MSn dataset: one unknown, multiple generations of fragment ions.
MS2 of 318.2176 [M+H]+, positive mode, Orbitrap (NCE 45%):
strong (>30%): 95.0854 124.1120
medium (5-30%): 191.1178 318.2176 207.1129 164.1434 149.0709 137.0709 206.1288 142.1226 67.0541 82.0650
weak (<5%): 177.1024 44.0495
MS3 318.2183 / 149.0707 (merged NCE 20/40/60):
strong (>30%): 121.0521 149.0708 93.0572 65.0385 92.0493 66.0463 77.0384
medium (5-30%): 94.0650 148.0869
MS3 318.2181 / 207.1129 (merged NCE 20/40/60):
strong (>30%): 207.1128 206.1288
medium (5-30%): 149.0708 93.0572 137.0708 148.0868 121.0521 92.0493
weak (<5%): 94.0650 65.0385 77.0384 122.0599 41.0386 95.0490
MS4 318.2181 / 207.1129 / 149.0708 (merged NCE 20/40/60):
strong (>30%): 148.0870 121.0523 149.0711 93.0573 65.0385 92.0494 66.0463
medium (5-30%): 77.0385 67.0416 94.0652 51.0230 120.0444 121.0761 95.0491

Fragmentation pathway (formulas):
C18H28N3O2+, minus C10H19NO gives C8H9N2O+
Question: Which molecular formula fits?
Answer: C18H27N3O2
Question: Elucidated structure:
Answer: O=c1ccc(C2CC2)nn1CC1CN(CC2(O)CCCCC2)C1
